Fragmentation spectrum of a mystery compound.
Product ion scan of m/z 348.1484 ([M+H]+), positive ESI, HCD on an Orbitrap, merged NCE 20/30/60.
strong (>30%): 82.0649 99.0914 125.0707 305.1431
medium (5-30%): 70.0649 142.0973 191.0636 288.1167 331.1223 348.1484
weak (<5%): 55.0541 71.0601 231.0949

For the [M+H]+ case the neutral comes to 348.1484 - 1.0073 = 347.1411 Da.
Candidate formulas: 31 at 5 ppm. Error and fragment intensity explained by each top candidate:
C15H23ClFN3O3 -0.2 ppm, 100%
C16H21N5O2S -1.4 ppm, 100%
C13H22FN5O3S -4.7 ppm, 99%
Parsimony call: C16H21N5O2S (-1.4 ppm, RDBE 9) beats C15H23ClFN3O3, which covers the fragments equally but needs more heteroatom kinds.
Which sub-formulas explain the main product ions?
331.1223 C16H19N4O2S+, loss of ammonia (H3N)
305.1431 C15H21N4OS+, loss of isocyanic acid (CHNO)
288.1167 C15H18N3OS+, loss of CH4N2O
191.0636 C10H11N2S+, loss of C6H11N3O2
142.0973 C6H12N3O+, loss of C10H10N2OS
125.0707 C6H9N2O+, loss of C10H13N3OS
99.0914 C5H11N2+, loss of C11H11N3O2S
82.0649 C5H8N+, loss of C11H14N4O2S
70.0649 C4H8N+, loss of C12H14N4O2S; pyrrolinium (proline/pyrrolidine immonium)
Give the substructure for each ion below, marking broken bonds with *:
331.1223 *C(=O)NC1CCN(CC(=O)Nc2sc3c(c2C#N)CCCC3)C1
305.1431 *NC1CCN(CC(=O)Nc2sc3c(c2C#N)CCCC3)C1
288.1167 *C1CCN(CC(=O)Nc2sc3c(c2C#N)CCCC3)C1
142.0973 *CN1CCC(NC(N)=O)C1
The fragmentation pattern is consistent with N#Cc1c(NC(=O)CN2CCC(NC(N)=O)C2)sc2c1CCCC2, formula C16H21N5O2S.
